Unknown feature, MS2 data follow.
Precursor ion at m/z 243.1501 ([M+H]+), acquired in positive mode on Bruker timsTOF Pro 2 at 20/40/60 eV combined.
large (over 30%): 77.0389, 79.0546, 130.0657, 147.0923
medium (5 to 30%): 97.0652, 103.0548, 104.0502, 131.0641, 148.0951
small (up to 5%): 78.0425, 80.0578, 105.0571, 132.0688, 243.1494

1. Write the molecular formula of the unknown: C15H18N2O
2. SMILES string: C1(CO)C=CC(NC(C)c2cccc(C#N)c2)C1
